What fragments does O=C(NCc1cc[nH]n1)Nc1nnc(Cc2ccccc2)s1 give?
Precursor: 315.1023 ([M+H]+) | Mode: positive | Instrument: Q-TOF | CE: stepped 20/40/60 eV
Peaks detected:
• 218.039,1.000
• 81.045,0.468
• 98.072,0.361
• 91.055,0.284
• 139.992,0.148
• 85.970,0.061
• 175.033,0.029
• 192.060,0.028
Ion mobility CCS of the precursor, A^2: 173.7
